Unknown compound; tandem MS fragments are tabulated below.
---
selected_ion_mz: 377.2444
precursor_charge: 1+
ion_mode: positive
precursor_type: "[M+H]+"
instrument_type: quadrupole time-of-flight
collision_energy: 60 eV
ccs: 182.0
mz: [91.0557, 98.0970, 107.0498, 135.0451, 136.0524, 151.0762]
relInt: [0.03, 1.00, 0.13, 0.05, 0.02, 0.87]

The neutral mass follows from [M+H]+ as 377.2444 - 1.0073 = 376.2371 Da.
Formula: C21H32N2O4, +2.4 ppm, RDBE 7 (one of 32 candidates at 10 ppm).
Identify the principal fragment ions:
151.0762 C9H11O2+, loss of C12H22N2O2
135.0451 C8H7O2+, loss of C13H26N2O2
107.0498 C7H7O+, loss of C14H26N2O3; hydroxybenzyl
98.0970 C6H12N+, loss of C15H21NO4
Interpreted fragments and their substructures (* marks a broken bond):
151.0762 *Cc1ccc(OC)c(OC)c1
135.0451 *c1ccc(OC)c(OC)c1
98.0970 *CC1CCN(*)CC1
The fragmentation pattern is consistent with COc1ccc(CCC(=O)N2CCC(CN3CCOCC3)CC2)cc1OC, formula C21H32N2O4.
